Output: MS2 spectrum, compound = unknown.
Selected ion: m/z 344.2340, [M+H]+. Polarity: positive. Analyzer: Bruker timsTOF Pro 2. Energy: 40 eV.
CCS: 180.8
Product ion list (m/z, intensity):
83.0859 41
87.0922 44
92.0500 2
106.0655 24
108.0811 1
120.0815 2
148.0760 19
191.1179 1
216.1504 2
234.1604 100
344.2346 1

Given [M+H]+, one obtains M = 344.2340 - 1.0073 = 343.2267 Da.
Exam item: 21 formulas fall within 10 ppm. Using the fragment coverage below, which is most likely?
C13H29N9S +0.2 ppm, 99%
C20H29N3O2 +2.2 ppm, 100%
C15H30ClN7 +4.7 ppm, 99%
C13H26FN9O +6.7 ppm, 100%
C16H25N9 +10.0 ppm, 100%
Although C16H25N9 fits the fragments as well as C20H29N3O2 does, the formula is C20H29N3O2 (+2.2 ppm, RDBE 8).
Fragment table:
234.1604 C13H20N3O+, loss of C7H10O
148.0760 C9H10NO+, loss of C11H20N2O
106.0655 C7H8N+, loss of C13H22N2O2
87.0922 C4H11N2+, loss of C16H19NO2
83.0859 C6H11+, loss of C14H19N3O2
Interpreted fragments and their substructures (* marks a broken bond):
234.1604 *N1CCN(C(=O)CC(C)c2cccnc2)CC1
148.0760 *C(=O)CC(C)c1cccnc1
106.0655 *C(C)c1cccnc1
87.0922 *N1CCN(*)CC1
With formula C20H29N3O2, the structure that explains the spectrum is CC(CC(=O)N1CCN(C(=O)C2CCCCC2)CC1)c1cccnc1.
